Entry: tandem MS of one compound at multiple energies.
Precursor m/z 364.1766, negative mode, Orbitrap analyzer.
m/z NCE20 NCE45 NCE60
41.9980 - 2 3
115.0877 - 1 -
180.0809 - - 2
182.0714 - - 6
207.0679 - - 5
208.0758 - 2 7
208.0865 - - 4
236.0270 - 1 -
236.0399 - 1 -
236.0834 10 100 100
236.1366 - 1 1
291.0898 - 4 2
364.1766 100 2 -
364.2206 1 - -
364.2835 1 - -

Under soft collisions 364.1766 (C20H22N5O2-) leads; under hard collisions 236.0834 (C14H10N3O-) leads.
1. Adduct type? [M-H]-
2. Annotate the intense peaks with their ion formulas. 236.0834 C14H10N3O-
3. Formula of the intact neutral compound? C20H23N5O2
4. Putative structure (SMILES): CCN(CC)C(=O)N1CCc2nc3cc(-c4ccccc4)[nH]n3c(=O)c2C1
